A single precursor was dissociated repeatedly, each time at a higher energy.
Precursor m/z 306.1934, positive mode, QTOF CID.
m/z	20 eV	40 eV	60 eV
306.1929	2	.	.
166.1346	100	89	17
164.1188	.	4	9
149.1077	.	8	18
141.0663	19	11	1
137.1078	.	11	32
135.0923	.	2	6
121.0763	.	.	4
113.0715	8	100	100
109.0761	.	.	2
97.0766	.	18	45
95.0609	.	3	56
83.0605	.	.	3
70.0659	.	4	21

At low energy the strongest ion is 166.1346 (C9H16N3+), but at high energy 113.0715 (C5H9N2O+) outgrows it.
{"adduct": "[M+H]+", "formula": "C15H23N5O2", "smiles": "Cc1cc(C2CCCN(C(=O)CN3CCCNC3=O)C2)[nH]n1"}
